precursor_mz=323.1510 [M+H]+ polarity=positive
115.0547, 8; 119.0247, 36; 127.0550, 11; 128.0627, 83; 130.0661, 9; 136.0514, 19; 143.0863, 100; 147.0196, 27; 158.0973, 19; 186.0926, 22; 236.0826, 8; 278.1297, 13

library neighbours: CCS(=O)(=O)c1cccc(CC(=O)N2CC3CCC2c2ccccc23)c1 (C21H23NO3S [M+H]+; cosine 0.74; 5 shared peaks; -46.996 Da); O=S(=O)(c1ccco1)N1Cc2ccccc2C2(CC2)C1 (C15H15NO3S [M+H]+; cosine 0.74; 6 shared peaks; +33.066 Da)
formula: C18H18N4O2
fragments: 278.1297 C17H16N3O+, 186.0926 C12H12NO+, 158.0973 C11H12N+, 147.0196 C7H3N2O2+, 143.0863 C11H11+, 136.0514 C6H6N3O+, 128.0627 C10H8+, 119.0247 C6H3N2O+
groups: amide; urea; benzene ring; pyridine
smiles: NC(=O)c1ccc(NC(=O)N2Cc3ccccc3C3(CC3)C2)cn1
instrument: Bruker timsTOF Pro 2
collision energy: 40 eV
ccs: 184.9
